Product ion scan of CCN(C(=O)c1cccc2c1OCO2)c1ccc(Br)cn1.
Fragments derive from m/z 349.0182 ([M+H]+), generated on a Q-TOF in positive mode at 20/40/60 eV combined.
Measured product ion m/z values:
strong (>30%): 148.040 149.024 176.071 349.019
medium (5-30%): 92.050 120.045 121.029 155.945 198.951 226.982
Collision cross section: 169.4
